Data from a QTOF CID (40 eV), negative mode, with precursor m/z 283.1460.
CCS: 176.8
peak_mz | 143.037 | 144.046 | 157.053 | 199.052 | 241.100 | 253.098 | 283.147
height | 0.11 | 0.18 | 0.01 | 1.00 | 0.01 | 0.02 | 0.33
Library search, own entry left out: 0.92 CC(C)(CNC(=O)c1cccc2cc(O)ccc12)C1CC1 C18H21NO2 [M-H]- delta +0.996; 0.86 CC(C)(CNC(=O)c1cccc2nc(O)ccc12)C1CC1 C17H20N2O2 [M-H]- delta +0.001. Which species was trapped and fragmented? [M-H]-. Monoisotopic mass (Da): 284.1525. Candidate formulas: C10H20N8S (+0.4 ppm), C12H23F3N2S (-0.5 ppm), C17H20N2O2 (+2.8 ppm), C12H26FO4P (-7.0 ppm), C10H17FN8O (+8.2 ppm); 23 CHNOPSFCl formulas within 10 ppm. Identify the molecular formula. C17H20N2O2. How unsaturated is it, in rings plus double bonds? 9. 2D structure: C(C)(C)(CNC(=O)c1cccc2cc(O)ncc12)C1CC1. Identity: N-(2-cyclopropyl-2-methylpropyl)-3-hydroxyisoquinoline-8-carboxamide.
